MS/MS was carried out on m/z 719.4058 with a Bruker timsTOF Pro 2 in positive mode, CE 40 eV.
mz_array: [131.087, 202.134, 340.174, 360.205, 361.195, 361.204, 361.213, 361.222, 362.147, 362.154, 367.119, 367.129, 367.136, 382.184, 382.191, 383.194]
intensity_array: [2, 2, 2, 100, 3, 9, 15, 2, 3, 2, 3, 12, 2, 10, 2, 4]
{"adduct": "[2M+H]+", "formula": "C23H25N3O", "fragments": "360.205 C23H26N3O+", "groups": "amide; benzene ring; pyridine; piperidine", "smiles": "O=C(C1CCCc2ccccc21)N1CCC(c2c[nH]c3ncccc23)CC1"}
